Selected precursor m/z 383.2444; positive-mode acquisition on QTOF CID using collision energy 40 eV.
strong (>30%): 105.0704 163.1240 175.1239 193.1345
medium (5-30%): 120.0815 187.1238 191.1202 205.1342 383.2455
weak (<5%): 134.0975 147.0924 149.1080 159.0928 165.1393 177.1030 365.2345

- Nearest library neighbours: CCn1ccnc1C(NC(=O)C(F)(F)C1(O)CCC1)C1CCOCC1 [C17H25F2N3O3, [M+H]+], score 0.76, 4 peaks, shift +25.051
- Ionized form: [M+H]+
- Monoisotopic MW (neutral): 382.2369
- Formula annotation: C22H30N4O2
- What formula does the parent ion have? C22H31N4O2+
- Fragment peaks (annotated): 205.1342 C12H17N2O+; 193.1345 C11H17N2O+; 191.1202 C11H15N2O+; 187.1238 C12H15N2+; 175.1239 C11H15N2+; 163.1240 C10H15N2+; 120.0815 C8H10N+; 105.0704 C8H9+
- Compound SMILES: CCn1cnc2c1CCN(CC(=O)NCc1cccc(C)c1)C21CCOCC1
